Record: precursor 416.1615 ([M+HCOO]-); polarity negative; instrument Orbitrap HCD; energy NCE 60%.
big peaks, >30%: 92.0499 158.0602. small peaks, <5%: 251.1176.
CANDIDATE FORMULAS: C23H21N3O2 (-0.2 ppm), C12H23F2N5O6 (+4.5 ppm), C21H26NO3P (-4.7 ppm); 35 CHNOPSFCl formulas within 5 ppm
FORMULA: C23H21N3O2
FRAGMENTS: 92.0499 C6H6N-
RDBE: 15
SMILES: CC1(CC(=O)Nc2ccccc2)Nc2ccccc2C(=O)N1c1ccccc1
